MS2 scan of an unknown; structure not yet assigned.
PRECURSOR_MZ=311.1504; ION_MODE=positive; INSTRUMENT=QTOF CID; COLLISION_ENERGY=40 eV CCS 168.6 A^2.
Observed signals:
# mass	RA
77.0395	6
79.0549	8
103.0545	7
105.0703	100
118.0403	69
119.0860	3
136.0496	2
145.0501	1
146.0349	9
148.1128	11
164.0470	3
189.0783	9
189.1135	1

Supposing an [M+H]+ ion, M works out to 311.1504 - 1.0073 = 310.1431 Da.
Tolerance 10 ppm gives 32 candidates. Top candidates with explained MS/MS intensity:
C17H18N4O2 +0.5 ppm, 91%
C14H19FN4O3 -3.2 ppm, 92%
C12H19ClN8 +3.2 ppm, 92%
C10H15FN10O +5.4 ppm, 92%
Same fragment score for C17H18N4O2 and C12H19ClN8; reported formula C17H18N4O2 (error +0.5 ppm, RDBE 11).
Candidate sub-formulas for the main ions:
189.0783 C9H9N4O+, loss of C8H10O
148.1128 C10H14N+, loss of C7H5N3O2
146.0349 C7H4N3O+, loss of C10H15NO
118.0403 C6H4N3+, loss of C11H15NO2
105.0703 C8H9+, loss of C9H10N4O2
103.0545 C8H7+, loss of C9H12N4O2
79.0549 C6H7+, loss of C11H12N4O2
77.0395 C6H5+, loss of C11H14N4O2; phenyl
Fragment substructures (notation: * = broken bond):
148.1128 *CCN(*)CCc1ccccc1
146.0349 *C(=O)c1ccc2nc[nH]c2n1
118.0403 *c1ccc2nc[nH]c2n1
105.0703 *CCc1ccccc1
Thus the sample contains N-(2-hydroxyethyl)-N-(2-phenylethyl)-3H-imidazo[4,5-b]pyridine-5-carboxamide (C17H18N4O2), drawn as O=C(c1ccc2nc[nH]c2n1)N(CCO)CCc1ccccc1.
